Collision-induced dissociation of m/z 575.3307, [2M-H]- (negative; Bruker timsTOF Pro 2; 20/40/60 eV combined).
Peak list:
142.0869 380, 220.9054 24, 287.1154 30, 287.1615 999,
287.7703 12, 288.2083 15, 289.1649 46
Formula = C13H24N2O5
Precursor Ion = C26H47N4O10-
Smiles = COCC(COC)NC(=O)N1CC(C)CC(C(=O)O)C1
